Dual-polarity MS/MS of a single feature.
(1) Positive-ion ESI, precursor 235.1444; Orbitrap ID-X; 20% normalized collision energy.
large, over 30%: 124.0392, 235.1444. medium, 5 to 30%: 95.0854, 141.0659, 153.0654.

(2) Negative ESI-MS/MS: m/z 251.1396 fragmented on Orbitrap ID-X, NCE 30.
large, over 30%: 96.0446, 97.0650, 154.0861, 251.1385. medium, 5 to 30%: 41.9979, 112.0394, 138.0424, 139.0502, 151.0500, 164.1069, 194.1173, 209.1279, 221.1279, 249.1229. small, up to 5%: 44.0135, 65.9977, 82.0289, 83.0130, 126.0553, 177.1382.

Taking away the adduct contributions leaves 252.1477 from 235.1444 as [M+H-H2O]+; 252.1469 from 251.1396 as [M-H]-.
FORMULA	C13H20N2O3
FRAGMENTS	from the [M-H]- precursor, 154.0861 C8H12NO2-; 139.0502 C6H7N2O2-; 97.0650 C6H9O-; 96.0446 C5H6NO-; 41.9979 CNO-
SMILES	Cc1onc(C)c1C(=O)NCC1(CO)CCCC1
